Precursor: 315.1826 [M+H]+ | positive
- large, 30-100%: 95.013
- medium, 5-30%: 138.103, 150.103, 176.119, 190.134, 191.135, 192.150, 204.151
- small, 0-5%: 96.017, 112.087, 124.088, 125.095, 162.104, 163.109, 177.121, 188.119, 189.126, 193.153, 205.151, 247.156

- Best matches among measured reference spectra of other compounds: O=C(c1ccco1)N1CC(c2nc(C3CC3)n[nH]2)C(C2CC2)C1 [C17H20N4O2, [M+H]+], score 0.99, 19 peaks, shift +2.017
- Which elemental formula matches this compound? C17H22N4O2
- Annotate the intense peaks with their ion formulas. 204.151 C12H18N3+, 192.150 C11H18N3+, 190.134 C11H16N3+, 176.119 C10H14N3+, 150.103 C8H12N3+, 138.103 C7H12N3+, 112.087 C5H10N3+, 95.013 C5H3O2+
- Please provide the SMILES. CC(C)c1n[nH]c(C2CN(C(=O)c3ccco3)CC2C2CC2)n1
- Identity: 5-[(3R,4R)-4-cyclopropyl-1-(furan-2-carbonyl)pyrrolidin-3-yl]-3-(propan-2-yl)-1H-1,2,4-triazole
- Instrument: Bruker timsTOF Pro 2
- CE: 40 eV
- CCS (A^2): 174.6
